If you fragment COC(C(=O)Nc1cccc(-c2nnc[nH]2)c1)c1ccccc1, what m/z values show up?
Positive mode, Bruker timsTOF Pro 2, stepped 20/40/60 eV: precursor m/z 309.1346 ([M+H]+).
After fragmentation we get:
strong (>30%): 171.0661 [C9H7N4+] 199.0618 [C10H7N4O+] 277.1089 [C16H13N4O+]
medium (5-30%): 116.0498 [C8H6N+] 117.0476 144.0560 [C8H6N3+] 172.0640 179.0733 [C13H9N+] 180.0806 [C13H10N+] 181.0887 [C13H11N+] 205.0764 221.1060 247.0978 [C15H11N4+] 248.1049 249.1140 [C15H13N4+] 309.1348 [C17H17N4O2+]
CCS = 183.4
